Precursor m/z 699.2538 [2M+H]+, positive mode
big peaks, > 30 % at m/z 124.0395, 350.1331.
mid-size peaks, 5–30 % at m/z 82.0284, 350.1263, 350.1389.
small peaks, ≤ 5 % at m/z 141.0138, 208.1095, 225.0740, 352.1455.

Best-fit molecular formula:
C17H17F2N3O3
Identify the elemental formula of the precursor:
C34H35F4N6O6+
Detected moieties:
amide; benzene ring; piperazine; aryl fluoride
Proposed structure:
Cc1noc(C)c1C(=O)N1CCN(C(=O)c2ccc(F)cc2F)CC1
Instrument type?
Bruker timsTOF Pro 2
Which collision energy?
40 eV
CCS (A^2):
271.5
